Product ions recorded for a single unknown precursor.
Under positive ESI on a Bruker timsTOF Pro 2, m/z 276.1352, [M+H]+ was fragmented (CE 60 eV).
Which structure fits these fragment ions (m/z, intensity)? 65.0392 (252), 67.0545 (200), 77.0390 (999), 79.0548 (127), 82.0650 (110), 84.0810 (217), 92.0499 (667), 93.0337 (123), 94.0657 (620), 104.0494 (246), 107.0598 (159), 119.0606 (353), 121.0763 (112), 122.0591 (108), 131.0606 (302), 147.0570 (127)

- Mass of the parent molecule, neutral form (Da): 275.1270
- Lost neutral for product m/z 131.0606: C6H11NO3
- State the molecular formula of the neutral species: C14H17N3O3
- RDBE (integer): 8
- Functional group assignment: carboxylic acid; amide; piperidine; pyrimidine
- What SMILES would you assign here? O=C(O)C1CCCN(C(=O)c2cncnc2C2CC2)C1
